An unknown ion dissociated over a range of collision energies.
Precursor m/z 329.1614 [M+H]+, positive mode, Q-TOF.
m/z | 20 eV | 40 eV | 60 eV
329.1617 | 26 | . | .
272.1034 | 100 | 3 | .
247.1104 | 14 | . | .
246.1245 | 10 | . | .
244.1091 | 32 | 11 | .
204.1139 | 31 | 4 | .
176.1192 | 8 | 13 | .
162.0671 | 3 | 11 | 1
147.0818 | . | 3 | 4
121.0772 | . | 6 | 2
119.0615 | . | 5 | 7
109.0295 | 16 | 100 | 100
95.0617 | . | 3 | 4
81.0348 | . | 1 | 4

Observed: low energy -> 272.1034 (C14H14N3O3+) base peak; high energy -> 109.0295 (C6H5O2+) base peak.
1. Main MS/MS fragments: 272.1034 C14H14N3O3+, 244.1091 C13H14N3O2+, 204.1139 C11H14N3O+, 176.1192 C10H14N3+, 162.0671 C8H8N3O+, 109.0295 C6H5O2+
2. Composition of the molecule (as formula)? C17H20N4O3
3. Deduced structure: Cc1ccoc1C(=O)NC1CC(=O)N(C2CC2)C1c1ccnn1C
4. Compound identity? N-[(2R,3R)-1-cyclopropyl-2-(1-methyl-1H-pyrazol-5-yl)-5-oxopyrrolidin-3-yl]-3-methylfuran-2-carboxamide
